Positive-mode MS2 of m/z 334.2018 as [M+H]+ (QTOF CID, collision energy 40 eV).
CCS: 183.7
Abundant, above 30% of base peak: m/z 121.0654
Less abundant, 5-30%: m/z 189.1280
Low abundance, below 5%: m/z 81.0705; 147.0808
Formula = C19H27NO4
Smiles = COc1ccc(C2(C(=O)NCC3COCCO3)CCCCC2)cc1
